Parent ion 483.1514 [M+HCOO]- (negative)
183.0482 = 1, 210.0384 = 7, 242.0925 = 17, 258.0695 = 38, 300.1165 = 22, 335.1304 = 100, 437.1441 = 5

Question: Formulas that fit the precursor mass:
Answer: C15H31Cl2F2N4O2P (+0.5 ppm), C13H28ClFN4O9 (+0.7 ppm), C23H23FN4O2S (+1.4 ppm), C13H24FN8O6P (-1.9 ppm), C12H31N4O9PS (-4.0 ppm); 123 CHNOPSFCl formulas within 5 ppm
Question: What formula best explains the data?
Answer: C23H23FN4O2S
Question: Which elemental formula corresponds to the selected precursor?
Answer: C24H24FN4O4S-
Question: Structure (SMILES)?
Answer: CCC(SC1=Nc2ccccc2C2=NC(C(C)C)C(=O)N12)C(=O)Nc1ccc(F)cc1
Question: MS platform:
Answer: Orbitrap ID-X
Question: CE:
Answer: NCE 20%
